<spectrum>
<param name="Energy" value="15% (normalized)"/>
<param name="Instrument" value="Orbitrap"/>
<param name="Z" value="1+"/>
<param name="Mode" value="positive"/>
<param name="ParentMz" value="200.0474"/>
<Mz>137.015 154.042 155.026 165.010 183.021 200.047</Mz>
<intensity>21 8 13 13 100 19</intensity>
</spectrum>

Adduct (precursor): [M+H]+. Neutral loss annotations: H3N (ammonia) to 183.021, CH2O2 (formic acid (or H2O + CO)) to 154.042. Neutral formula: C9H10ClNO2. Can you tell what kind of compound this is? Carboxylic acids and derivatives. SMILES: CC(N)(C(=O)O)c1ccccc1Cl. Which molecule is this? 2-Amino-2-(2-chlorophenyl)propanoic acid.
